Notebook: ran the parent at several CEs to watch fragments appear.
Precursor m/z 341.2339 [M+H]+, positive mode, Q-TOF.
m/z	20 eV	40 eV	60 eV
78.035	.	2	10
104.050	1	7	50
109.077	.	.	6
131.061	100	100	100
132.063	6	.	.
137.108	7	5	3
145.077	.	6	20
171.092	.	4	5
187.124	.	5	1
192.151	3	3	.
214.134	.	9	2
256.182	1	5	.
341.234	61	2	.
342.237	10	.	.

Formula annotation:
C20H28N4O
Identify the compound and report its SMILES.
CC1CCN(C(=O)C2CCN(Cc3cnn4ccccc34)CC2)CC1
Name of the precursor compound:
4-methyl-1-[1-({pyrazolo[1,5-a]pyridin-3-yl}methyl)piperidine-4-carbonyl]piperidine
